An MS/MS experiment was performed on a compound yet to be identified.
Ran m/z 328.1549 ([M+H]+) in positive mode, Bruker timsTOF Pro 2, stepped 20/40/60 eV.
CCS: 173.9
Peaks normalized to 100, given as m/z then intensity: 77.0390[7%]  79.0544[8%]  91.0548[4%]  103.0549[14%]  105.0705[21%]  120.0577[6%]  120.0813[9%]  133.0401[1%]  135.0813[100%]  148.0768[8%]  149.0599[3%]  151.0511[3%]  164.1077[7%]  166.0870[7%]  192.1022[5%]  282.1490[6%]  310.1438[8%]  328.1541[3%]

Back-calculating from [M+H]+, 328.1549 - 1.0073 yields a neutral mass of 327.1476 Da.
Mass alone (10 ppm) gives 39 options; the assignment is C19H21NO4, error +1.7 ppm, RDBE 10.
Here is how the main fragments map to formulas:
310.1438 C19H20NO3+, loss of water (H2O)
148.0768 C9H10NO+, loss of C10H12O3
135.0813 C9H11O+, loss of C10H11NO3
120.0813 C8H10N+, loss of C11H12O4
105.0705 C8H9+, loss of C11H13NO4
103.0549 C8H7+, loss of C11H15NO4
79.0544 C6H7+, loss of C13H15NO4
The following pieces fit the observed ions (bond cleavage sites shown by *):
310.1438 *C(=O)C(CNC(=O)C(C)c1ccc(OC)cc1)c1ccccc1
135.0813 *C(C)c1ccc(OC)cc1
120.0813 *NCC(*)c1ccccc1
79.0544 *c1ccccc1
Our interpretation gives 3-[2-(4-methoxyphenyl)propanamido]-2-phenylpropanoic acid (C19H21NO4): COc1ccc(C(C)C(=O)NCC(C(=O)O)c2ccccc2)cc1
